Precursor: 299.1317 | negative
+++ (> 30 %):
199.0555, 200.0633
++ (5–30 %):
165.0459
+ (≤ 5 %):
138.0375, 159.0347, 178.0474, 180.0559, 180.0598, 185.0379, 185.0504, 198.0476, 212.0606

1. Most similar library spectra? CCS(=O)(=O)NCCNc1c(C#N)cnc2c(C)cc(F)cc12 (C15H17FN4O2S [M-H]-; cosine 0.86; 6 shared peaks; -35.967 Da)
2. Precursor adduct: [M-H]-
3. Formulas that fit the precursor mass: C16H17FN4O (+1.1 ppm), C8H21FN6O3S (+3.3 ppm), C16H20N4S (-6.3 ppm); 31 CHNOPSFCl formulas within 10 ppm
4. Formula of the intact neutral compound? C16H17FN4O
5. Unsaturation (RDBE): 10
6. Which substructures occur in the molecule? amide, nitrile, benzene ring, pyridine, aryl fluoride
7. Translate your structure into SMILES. Cc1cc(F)cc2c(NCC(C)(C)C(N)=O)c(C#N)cnc12
8. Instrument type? Bruker timsTOF Pro 2
9. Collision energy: 60 eV
10. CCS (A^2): 170.2
